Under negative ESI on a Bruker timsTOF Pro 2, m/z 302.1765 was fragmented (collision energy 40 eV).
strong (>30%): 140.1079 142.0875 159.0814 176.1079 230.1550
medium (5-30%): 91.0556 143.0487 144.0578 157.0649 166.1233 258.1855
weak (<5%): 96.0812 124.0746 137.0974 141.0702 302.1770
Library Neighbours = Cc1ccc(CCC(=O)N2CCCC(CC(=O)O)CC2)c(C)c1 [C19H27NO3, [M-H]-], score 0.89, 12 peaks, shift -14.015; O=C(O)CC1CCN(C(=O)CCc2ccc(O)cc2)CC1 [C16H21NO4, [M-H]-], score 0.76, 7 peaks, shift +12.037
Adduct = [M-H]-
Formula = C18H25NO3
Fragments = 176.1079 C11H14NO-; 159.0814 C11H11O-; 142.0875 C7H12NO2-
Smiles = Cc1ccccc1C(C)CC(=O)N1CCC(CC(=O)O)CC1
Name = 2-{1-[3-(2-methylphenyl)butanoyl]piperidin-4-yl}acetic acid
